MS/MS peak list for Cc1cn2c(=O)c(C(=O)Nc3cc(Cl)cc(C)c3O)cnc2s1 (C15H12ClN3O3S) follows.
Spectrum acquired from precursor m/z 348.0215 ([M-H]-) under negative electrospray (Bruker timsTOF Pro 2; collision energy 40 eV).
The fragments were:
ABUNDANT (> 30 %): m/z 232.029
LESS ABUNDANT (5–30 %): m/z 182.002 [C8H5ClNO2-],190.006
LOW ABUNDANCE (≤ 5 %): m/z 113.017,304.033 [C14H11ClN3OS-]
CCS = 183.9
